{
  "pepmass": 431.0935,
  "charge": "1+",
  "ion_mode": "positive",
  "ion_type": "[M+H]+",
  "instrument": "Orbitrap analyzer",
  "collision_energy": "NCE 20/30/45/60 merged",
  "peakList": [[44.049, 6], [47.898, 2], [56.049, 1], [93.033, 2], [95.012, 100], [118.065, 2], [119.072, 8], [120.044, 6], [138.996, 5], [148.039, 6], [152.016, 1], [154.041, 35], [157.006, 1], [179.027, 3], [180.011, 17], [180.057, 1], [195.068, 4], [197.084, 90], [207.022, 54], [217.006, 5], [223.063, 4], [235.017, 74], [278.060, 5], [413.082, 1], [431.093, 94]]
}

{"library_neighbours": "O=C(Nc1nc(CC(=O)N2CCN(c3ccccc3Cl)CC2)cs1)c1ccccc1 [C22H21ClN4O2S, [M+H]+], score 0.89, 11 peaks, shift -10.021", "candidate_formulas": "C20H19ClN4O3S (-1.0 ppm), C18H13ClF2N8O (-1.6 ppm), C13H22Cl2FN6O3P (+2.4 ppm), C13H10F4N10O3 (-2.6 ppm), C12H17ClF6N4O4 (+4.6 ppm); 153 CHNOPSFCl formulas within 5 ppm", "formula": "C20H19ClN4O3S", "smiles": "O=C(Nc1nc(CC(=O)N2CCN(c3cccc(Cl)c3)CC2)cs1)c1ccco1"}
